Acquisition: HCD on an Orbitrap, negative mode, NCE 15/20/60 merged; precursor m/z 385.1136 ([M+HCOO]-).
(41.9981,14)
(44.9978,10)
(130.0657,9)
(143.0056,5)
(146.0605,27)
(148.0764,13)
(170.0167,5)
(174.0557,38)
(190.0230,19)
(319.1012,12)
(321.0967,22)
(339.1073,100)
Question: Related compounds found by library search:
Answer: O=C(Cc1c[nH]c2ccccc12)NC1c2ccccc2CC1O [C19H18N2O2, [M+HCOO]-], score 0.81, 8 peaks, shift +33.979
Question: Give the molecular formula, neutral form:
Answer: C15H15F3N4O2
Question: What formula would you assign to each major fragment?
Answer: 339.1073 C15H14F3N4O2-; 321.0967 C15H12F3N4O-; 190.0230 C6H3F3N3O-; 174.0557 C10H8NO2-; 146.0605 C9H8NO-
Question: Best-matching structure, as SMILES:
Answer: O=C(Nc1cnn(CC(F)(F)F)c1)NC1c2ccccc2CC1O
